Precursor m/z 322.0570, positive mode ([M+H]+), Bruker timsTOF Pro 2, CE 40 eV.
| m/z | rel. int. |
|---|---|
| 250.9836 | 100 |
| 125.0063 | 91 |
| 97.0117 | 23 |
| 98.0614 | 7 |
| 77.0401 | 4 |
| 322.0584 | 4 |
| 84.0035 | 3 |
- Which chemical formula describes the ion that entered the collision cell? C15H16NO3S2+
- Which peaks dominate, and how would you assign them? 250.9836 C11H7O3S2+; 125.0063 C6H5OS+; 98.0614 C5H8NO+; 97.0117 C5H5S+; 77.0401 C6H5+
- Formula: C15H15NO3S2
- Functional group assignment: amide, benzene ring, pyrrolidine, thiophene
- What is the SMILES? O=C(c1ccc(S(=O)(=O)c2ccccc2)s1)N1CCCC1
- Common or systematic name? 1-[5-(benzenesulfonyl)thiophene-2-carbonyl]pyrrolidine
